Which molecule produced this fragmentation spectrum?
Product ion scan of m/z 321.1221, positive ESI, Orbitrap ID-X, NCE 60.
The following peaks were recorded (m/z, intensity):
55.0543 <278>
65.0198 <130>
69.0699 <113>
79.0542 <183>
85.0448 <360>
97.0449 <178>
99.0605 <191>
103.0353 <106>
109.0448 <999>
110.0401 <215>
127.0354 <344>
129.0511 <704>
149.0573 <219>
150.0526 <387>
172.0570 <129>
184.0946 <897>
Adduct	[M+H]+
Neutral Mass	320.1148
Precursor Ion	C14H17F4N2O2+
Fragments	184.0946 C7H13F3NO+, 129.0511 C7H7F2+, 109.0448 C7H6F+
Diagnostic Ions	109.0448 = fluorobenzyl
Formula	C14H16F4N2O2
Rdbe	6
Groups	alcohol, urea, benzene ring, piperidine, trifluoromethyl, aryl fluoride
Smiles	FC(F)(F)C(O)C1CCN(C(=O)Nc2cccc(F)c2)CC1
